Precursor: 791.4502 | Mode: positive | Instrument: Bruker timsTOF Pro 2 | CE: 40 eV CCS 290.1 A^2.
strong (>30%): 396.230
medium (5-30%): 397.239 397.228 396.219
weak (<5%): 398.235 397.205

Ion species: [2M+H]+
Top-ranked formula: C23H29N3O3
